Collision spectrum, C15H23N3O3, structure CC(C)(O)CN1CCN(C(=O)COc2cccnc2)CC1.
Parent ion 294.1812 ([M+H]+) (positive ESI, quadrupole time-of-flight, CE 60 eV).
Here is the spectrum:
strong (>30%): 82.0653 97.0764
medium (5-30%): 68.0496 70.0653 78.0339 83.0606 84.0805 98.0964
CCS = 164.0
